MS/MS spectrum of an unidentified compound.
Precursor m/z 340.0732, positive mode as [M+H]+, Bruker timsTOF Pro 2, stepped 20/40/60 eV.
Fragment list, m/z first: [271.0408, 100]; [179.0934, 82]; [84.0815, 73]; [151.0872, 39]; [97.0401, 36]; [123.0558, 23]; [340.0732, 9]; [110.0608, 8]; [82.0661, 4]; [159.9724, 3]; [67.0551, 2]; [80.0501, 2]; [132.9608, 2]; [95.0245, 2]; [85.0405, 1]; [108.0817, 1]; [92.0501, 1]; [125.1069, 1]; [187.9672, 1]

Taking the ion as [M+H]+, the neutral mass is 340.0732 - 1.0073 = 339.0659 Da.
formula_candidates=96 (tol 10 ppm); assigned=C14H15Cl2N5O; error=+1.6 ppm; rdbe=9
Reading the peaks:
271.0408 C12H13Cl2N2O+, loss of C2H3N3
179.0934 C8H11N4O+, loss of C6H5Cl2N
123.0558 C6H7N2O+, loss of C8H9Cl2N3
97.0401 C4H5N2O+, loss of C10H11Cl2N3
84.0815 C5H10N+, loss of C9H6Cl2N4O; tetrahydropyridinium (piperidine type)
Candidate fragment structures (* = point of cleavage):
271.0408 *C1CCCN(C(=O)Nc2cccc(Cl)c2Cl)C1
179.0934 *C(=O)N1CCCC(n2ccnn2)C1
123.0558 *NC(=O)N1CCCC(*)C1
84.0815 *C1CCCN(*)C1
The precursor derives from N-(2,3-dichlorophenyl)-3-(1H-1,2,3-triazol-1-yl)piperidine-1-carboxamide (C14H15Cl2N5O), SMILES O=C(Nc1cccc(Cl)c1Cl)N1CCCC(n2ccnn2)C1.
